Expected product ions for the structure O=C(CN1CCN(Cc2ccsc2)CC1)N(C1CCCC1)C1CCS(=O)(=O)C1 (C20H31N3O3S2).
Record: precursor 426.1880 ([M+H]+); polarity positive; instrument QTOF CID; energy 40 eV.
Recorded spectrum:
(195.096, 100) / (97.011, 32) / (97.077, 12) / (197.092, 6) / (152.053, 3)
CCS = 199.1
